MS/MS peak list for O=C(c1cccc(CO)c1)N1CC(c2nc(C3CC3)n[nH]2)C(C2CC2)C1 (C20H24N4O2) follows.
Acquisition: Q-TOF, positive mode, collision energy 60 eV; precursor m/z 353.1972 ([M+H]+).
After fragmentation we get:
s (30-100%): 89.0388 [C7H5+],135.0451 [C8H7O2+]
m (5-30%): 107.0495 [C7H7O+]
w (0-5%): 77.0388 [C6H5+]
